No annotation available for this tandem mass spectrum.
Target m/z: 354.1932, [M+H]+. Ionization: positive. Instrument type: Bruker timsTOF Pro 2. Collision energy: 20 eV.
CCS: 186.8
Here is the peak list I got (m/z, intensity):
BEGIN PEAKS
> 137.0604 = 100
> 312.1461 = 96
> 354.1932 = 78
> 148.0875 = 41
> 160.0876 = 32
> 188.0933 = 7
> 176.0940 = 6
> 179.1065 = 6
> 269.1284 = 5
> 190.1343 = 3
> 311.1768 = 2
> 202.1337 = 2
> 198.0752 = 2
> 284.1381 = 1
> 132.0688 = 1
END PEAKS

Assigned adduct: [M+H]+. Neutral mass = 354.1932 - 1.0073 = 353.1859 Da.
Of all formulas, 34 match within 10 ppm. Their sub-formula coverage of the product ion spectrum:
C16H24FN5O3 -1.1 ppm, 98%
C10H25FN9O2P +1.8 ppm, 99%
C19H23N5O2 +2.1 ppm, 100%
C17H28N3O3P -2.6 ppm, 98%
C14H24ClN9 +4.5 ppm, 99%
We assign C19H23N5O2, which fits the MS/MS peaks best (+2.1 ppm; RDBE = 11).
Interpretation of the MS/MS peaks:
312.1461 C16H18N5O2+, loss of propene (C3H6)
188.0933 C9H10N5+, loss of C10H14O2
179.1065 C11H15O2+, loss of C8H9N5
176.0940 C8H10N5+, loss of C11H14O2
137.0604 C8H9O2+, loss of C11H15N5
Likely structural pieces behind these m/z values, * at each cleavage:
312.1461 *Oc1ccc(CNc2cccc(-n3nnnc3C)c2)cc1OC
188.0933 *CNc1cccc(-n2nnnc2C)c1
179.1065 *Cc1ccc(OC(C)C)c(OC)c1
176.0940 *Nc1cccc(-n2nnnc2C)c1
Solution: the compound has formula C19H23N5O2 and SMILES COc1cc(CNc2cccc(-n3nnnc3C)c2)ccc1OC(C)C.
